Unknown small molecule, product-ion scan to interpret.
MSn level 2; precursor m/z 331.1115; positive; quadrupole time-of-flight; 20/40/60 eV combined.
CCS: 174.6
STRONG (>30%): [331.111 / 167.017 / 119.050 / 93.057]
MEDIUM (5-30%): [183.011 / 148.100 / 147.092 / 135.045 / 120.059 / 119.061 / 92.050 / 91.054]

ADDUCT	[M+H]+
FORMULA	C17H18N2O3S
SMILES	O=S(=O)(c1ccc2c(c1)CCO2)N(Cc1ccccn1)C1CC1
